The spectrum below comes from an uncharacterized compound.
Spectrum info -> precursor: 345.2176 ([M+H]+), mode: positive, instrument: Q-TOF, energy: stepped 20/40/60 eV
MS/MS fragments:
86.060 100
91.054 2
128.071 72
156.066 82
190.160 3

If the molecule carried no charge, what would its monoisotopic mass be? 344.2100. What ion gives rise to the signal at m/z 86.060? C4H8NO+. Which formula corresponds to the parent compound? C20H28N2O3. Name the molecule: 4-acetyl-N-[(1-benzylcyclopentyl)methyl]morpholine-3-carboxamide. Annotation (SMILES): CC(=O)N1CCOCC1C(=O)NCC1(Cc2ccccc2)CCCC1.
